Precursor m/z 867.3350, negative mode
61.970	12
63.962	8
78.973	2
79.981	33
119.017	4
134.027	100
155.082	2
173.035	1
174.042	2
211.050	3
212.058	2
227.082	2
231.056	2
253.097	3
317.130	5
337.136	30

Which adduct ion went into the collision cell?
[M-H]-
What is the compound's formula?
C40H52F4N6O9S
Any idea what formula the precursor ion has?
C40H51F4N6O9S-
Assigned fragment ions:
119.017 C4H7O2S-; 79.981 H2NO2S-; 63.962 O2S-; 61.970 NOS-
The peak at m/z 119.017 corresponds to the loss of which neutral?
C36H44F4N6O7
Name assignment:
Voxilaprevir
2D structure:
CCC1C2CN(C(=O)C(C(C)(C)C)NC(=O)OC3CC3CCCCC(F)(F)c3nc4ccc(OC)cc4nc3O2)C1C(=O)NC1(C(=O)NS(=O)(=O)C2(C)CC2)CC1C(F)F
Instrument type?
Orbitrap ID-X
Collision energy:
stepped or merged NCE 20/30/60
